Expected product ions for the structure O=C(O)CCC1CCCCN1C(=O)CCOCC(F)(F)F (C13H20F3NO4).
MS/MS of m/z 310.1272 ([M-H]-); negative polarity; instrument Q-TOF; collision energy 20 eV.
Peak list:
99.0068/10
156.1029/3
166.1245/9
210.1140/100
Collision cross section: 167.5
